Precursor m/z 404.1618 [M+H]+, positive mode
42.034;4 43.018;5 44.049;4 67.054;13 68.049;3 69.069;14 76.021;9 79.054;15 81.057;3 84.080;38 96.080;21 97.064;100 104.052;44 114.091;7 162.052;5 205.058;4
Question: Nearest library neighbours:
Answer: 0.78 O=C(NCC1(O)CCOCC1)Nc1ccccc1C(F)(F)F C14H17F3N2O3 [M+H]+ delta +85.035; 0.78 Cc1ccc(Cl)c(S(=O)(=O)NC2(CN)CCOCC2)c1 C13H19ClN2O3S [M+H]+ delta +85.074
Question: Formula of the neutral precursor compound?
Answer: C18H24F3N3O2S
Question: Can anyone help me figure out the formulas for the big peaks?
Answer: 104.052 C4H10NS+, 97.064 C6H9O+, 96.080 C6H10N+, 84.080 C5H10N+, 79.054 C6H7+, 76.021 C2H6NS+, 69.069 C5H9+, 67.054 C5H7+
Question: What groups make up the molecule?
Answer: tertiary amine; urea; thioether; benzene ring; trifluoromethyl
Question: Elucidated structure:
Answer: O=C(NCC1(N2CCSCC2)CCOCC1)Nc1cccc(C(F)(F)F)c1
Question: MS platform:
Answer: Orbitrap ID-X
Question: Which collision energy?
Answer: 60% (normalized)
